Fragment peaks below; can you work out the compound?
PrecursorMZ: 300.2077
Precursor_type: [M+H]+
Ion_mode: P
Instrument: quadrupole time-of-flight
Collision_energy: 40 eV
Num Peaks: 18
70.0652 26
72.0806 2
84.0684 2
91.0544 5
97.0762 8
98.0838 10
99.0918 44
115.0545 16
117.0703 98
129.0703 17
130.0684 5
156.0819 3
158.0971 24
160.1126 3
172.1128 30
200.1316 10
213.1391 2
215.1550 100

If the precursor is [M+H]+, then M = 300.2077 - 1.0073 = 299.2004 Da.
A 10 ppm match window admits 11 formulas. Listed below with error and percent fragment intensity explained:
C15H26FN3O2 -1.6 ppm, 23%
C18H25N3O +2.2 ppm, 97%
C8H23F2N9O +3.5 ppm, 75%
C8H26FN9S -3.9 ppm, 45%
C11H22FN9 +7.4 ppm, 84%
Final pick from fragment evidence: C18H25N3O, at +2.2 ppm, RDBE 8.
Interpreting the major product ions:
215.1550 C14H19N2+, loss of C4H7NO
172.1128 C12H14N+, loss of C6H12N2O
158.0971 C11H12N+, loss of C7H14N2O
129.0703 C10H9+, loss of C8H17N3O
117.0703 C9H9+, loss of C9H17N3O
99.0918 C5H11N2+, loss of C13H15NO
70.0652 C4H8N+, loss of C14H18N2O
Annotation: c12ccccc1CC(N1CCN(CC(=O)NC3CC3)CC1)C2, C18H25N3O
Be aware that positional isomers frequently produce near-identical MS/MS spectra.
